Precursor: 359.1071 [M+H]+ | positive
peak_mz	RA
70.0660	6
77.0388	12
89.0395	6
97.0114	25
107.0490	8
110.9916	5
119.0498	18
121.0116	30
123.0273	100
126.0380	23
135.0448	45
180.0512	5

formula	C18H18N2O4S
fragments	135.0448 C8H7O2+, 123.0273 C7H7S+, 121.0116 C7H5S+
smiles	CN1C(=O)CC(C(=O)NCc2cccc(C(=O)O)c2)C1c1cccs1
instrument	Bruker timsTOF Pro 2
collision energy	60 eV
ccs	176.7
